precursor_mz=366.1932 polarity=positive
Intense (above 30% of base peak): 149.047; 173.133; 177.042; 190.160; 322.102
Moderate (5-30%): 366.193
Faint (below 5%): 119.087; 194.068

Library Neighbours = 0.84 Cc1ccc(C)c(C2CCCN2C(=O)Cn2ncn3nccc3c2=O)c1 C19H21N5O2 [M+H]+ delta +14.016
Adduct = [M+H]+
Candidate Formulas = C15H26F3N5S (-0.5 ppm), C20H23N5O2 (+2.0 ppm), C15H24ClN9 (+4.4 ppm), C12H28ClN9S (-4.8 ppm); 41 CHNOPSFCl formulas within 10 ppm
Formula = C20H23N5O2
Smiles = Cc1cccc(C2CCCCN2C(=O)Cn2ncn3nccc3c2=O)c1C
Instrument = Bruker timsTOF Pro 2
Collision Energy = 20 eV
Ccs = 183.8
